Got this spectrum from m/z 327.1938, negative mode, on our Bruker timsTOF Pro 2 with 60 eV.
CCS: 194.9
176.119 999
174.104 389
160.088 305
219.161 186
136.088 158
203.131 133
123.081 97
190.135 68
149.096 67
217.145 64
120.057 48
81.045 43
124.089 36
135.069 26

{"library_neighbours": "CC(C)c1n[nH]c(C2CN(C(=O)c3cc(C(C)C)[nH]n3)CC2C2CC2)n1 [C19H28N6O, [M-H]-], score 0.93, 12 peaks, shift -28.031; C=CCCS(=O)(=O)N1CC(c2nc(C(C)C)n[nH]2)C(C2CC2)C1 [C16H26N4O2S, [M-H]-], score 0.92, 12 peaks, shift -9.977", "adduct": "[M-H]-", "neutral_mass": "328.2012", "formula": "C17H24N6O", "fragments": "176.119 C10H14N3-, 174.104 C10H12N3-, 160.088 C9H10N3-", "smiles": "Cc1cc(C(=O)N2CC(c3nc(C(C)C)n[nH]3)C(C3CC3)C2)[nH]n1", "name": "5-[(3R,4R)-4-cyclopropyl-1-(3-methyl-1H-pyrazole-5-carbonyl)pyrrolidin-3-yl]-3-(propan-2-yl)-1H-1,2,4-triazole"}
